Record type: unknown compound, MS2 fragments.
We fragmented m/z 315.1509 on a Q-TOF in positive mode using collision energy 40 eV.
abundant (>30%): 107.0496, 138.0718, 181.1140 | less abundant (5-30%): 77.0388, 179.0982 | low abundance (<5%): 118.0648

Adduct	[M+H]+
Precursor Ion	C18H20FN2O2+
Diagnostic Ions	107.0496 = hydroxybenzyl; 77.0388 = phenyl
Formula	C18H19FN2O2
Rdbe	10
Smiles	O=C(Cc1ccc(O)cc1)N1CCN(c2ccccc2F)CC1
